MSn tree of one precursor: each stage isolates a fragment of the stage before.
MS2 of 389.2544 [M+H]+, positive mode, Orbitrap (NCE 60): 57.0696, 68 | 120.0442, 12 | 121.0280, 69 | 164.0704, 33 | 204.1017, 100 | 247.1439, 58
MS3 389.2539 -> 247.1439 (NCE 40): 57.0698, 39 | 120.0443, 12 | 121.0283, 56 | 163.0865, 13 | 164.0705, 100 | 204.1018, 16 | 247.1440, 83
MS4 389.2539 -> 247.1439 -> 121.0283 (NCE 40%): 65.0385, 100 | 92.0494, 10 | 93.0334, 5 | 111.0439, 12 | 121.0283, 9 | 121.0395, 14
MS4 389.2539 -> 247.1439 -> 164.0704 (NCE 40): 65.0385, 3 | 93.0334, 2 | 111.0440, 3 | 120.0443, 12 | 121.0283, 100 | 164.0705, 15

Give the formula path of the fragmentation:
C21H33N4O3+ -(C7H14N2O)-> C14H19N2O2+
{"formula": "C21H32N4O3", "smiles": "CC(C)(C)C(=O)Nc1ccc(C(=O)NCCNC(=O)NC2CCCCC2)cc1"}
